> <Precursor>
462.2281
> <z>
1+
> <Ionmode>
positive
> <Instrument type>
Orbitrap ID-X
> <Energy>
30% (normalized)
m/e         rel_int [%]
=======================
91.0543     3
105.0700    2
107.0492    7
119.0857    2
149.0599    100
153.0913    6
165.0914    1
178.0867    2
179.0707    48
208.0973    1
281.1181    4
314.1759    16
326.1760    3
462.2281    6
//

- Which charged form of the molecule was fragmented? [M+H]+
- Which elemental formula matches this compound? C28H31NO5
- Structure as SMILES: COc1cc(C(=O)N(CCCc2ccccc2)Cc2ccc(CC(=O)O)cc2)cc(OC)c1C
